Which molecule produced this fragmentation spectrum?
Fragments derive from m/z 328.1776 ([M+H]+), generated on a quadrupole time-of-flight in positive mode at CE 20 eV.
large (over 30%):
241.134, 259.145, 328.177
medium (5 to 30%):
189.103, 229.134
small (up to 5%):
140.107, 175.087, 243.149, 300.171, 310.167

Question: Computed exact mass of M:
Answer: 327.1695
Question: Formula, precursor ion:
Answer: C17H22N5O2+
Question: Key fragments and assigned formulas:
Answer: 310.167 C17H20N5O+; 259.145 C15H19N2O2+; 241.134 C15H17N2O+; 229.134 C14H17N2O+; 189.103 C11H13N2O+
Question: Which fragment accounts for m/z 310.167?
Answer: C17H20N5O+
Question: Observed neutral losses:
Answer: H2O (water) to 310.167
Question: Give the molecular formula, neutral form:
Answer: C17H21N5O2
Question: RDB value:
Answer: 10
Question: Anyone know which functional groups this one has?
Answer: alcohol, tertiary amine, nitrile, benzene ring, piperidine
Question: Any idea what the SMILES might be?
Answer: N#Cc1ccc(OCCN2CCCC(O)(Cn3ccnn3)C2)cc1
Question: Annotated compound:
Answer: 4-(2-{3-hydroxy-3-[(1H-1,2,3-triazol-1-yl)methyl]piperidin-1-yl}ethoxy)benzonitrile
